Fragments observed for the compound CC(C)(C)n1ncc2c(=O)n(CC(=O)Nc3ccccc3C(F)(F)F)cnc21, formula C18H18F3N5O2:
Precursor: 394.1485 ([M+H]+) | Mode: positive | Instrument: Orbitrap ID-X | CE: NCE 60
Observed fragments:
high (> 30 %) | 167.056 / 149.046 [C6H5N4O+] / 137.046 [C5H5N4O+]
mid (5–30 %) | 177.041 [C7H5N4O2+] / 278.067 / 120.019 [C5H2N3O+] / 154.046 [C8H6F2N+] / 130.029 [C8H4NO+]
low (≤ 5 %) | 119.035 [C5H3N4+] / 338.085 [C14H11F3N5O2+] / 174.053 [C8H7F3N+] / 250.072 [C13H8N5O+]
